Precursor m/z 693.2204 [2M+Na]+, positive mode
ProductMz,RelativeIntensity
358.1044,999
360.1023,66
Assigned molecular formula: C15H18ClN5O2. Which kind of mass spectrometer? Bruker timsTOF Pro 2. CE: 20 eV. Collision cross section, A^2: 247.1.
